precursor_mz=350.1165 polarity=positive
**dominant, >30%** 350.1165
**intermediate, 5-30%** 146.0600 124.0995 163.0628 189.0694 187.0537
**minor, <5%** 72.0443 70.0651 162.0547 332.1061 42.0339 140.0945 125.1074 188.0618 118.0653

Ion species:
[M+H]+
Possible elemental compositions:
C14H21FNO6P (+0.5 ppm), C16H19N3O4S (-1.2 ppm), C17H20NO5P (+3.8 ppm); 43 CHNOPSFCl formulas within 5 ppm
Which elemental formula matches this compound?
C16H19N3O4S
Double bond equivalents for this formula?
9
Structure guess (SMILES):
CCn1nc(C)c(S(=O)(=O)N2CCc3cc(C(=O)O)ccc32)c1C
MS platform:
Orbitrap ID-X
Collision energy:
NCE 20
